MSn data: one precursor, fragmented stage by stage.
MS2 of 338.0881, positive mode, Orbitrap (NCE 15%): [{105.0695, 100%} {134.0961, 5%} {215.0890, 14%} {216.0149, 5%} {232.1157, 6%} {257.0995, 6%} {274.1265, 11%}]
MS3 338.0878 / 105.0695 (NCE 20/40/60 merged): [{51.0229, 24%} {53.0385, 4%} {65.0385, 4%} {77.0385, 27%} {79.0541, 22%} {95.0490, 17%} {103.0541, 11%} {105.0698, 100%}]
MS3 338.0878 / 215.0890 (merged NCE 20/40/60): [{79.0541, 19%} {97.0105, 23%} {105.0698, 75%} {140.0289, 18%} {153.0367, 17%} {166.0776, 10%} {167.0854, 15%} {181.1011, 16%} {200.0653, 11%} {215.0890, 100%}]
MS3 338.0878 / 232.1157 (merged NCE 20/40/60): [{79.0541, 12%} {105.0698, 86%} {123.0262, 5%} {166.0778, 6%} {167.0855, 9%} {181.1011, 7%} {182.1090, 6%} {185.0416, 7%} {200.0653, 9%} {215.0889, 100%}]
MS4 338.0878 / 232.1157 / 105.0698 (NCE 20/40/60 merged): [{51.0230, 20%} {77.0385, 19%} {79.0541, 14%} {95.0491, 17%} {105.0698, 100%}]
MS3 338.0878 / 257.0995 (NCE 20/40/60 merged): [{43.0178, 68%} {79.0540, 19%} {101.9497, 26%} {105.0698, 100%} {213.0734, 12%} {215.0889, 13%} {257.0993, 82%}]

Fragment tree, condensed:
C16H20NO3S2+, minus C8H11NO3S2 gives C8H9+
ADDUCT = [M+H]+
FORMULA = C16H19NO3S2
SMILES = CC(=O)c1ccc(CCNS(=O)(=O)Cc2cccc(C)c2)s1
NAME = N-(2-(5-acetylthiophen-2-yl)ethyl)-1-(m-tolyl)methanesulfonamide
